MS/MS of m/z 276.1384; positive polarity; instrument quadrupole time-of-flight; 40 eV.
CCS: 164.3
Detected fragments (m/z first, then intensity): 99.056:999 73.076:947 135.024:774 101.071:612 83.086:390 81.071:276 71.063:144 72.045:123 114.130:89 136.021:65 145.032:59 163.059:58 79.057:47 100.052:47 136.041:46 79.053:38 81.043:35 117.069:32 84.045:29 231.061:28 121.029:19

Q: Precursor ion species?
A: [M+H]+
Q: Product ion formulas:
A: 101.071 C4H9N2O+; 99.056 C4H7N2O+; 83.086 C6H11+; 81.071 C6H9+; 73.076 C3H9N2+
Q: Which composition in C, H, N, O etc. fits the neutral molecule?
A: C11H21N3O3S
Q: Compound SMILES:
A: CN(C1CCCCC1)S(=O)(=O)N1CCNC(=O)C1
